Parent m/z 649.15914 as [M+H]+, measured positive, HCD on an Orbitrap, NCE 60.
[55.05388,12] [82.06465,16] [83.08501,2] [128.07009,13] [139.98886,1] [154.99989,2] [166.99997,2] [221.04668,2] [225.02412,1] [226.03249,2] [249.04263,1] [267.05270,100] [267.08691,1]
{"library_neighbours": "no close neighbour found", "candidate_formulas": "C33H20ClF3N10 (+0.9 ppm), C29H34Cl2N6O3S2 (+1.2 ppm), C27H38ClN2O8PS2 (+3.5 ppm), C20H37Cl2F3N6O6S2 (-4.1 ppm), C29H30F5O9P (-4.5 ppm); 624 CHNOPSFCl formulas within 5 ppm", "formula": "C29H34Cl2N6O3S2", "groups": "carboxylic acid; amide; tertiary amine; pyridine; piperidine; piperazine; thiophene", "name": "Avatrombopag", "smiles": "O=C(Nc1nc(-c2cc(Cl)cs2)c(N2CCN(C3CCCCC3)CC2)s1)c1cnc(N2CCC(C(=O)O)CC2)c(Cl)c1"}
